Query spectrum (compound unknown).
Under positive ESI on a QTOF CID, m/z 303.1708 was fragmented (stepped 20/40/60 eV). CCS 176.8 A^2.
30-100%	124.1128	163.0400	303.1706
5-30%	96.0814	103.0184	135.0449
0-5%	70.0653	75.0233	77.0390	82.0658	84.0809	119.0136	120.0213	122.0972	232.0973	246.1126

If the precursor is [M+H]+, then M = 303.1708 - 1.0073 = 302.1635 Da.
Within 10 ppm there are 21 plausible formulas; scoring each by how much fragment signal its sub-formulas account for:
C17H22N2O3 +1.6 ppm, 95%
C15H24F2N2S +2.3 ppm, 77%
C12H23ClN6O +4.4 ppm, 57%
C11H23N6O2P +5.0 ppm, 69%
C10H19FN8O2 +6.7 ppm, 69%
Assigning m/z 135.0449 as C8H7O2+ works for C17H22N2O3; the same peak has no subformula in C15H24F2N2S.
Fragment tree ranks C17H22N2O3 first (+1.6 ppm, RDBE 8).
Which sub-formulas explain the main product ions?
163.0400 C9H7O3+, loss of C8H16N2
135.0449 C8H7O2+, loss of C9H16N2O
124.1128 C8H14N+, loss of C9H9NO3
103.0184 C7H3O+, loss of C10H20N2O2
96.0814 C6H10N+, loss of C11H13NO3
Bond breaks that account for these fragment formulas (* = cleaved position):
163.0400 *C(=O)c1ccc(C(=O)OC)cc1
135.0449 *c1ccc(C(=O)OC)cc1
124.1128 *C1CCN(C2CC2)CC1
In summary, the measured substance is COC(=O)c1ccc(C(=O)NC2CCN(C3CC3)CC2)cc1, of composition C17H22N2O3.
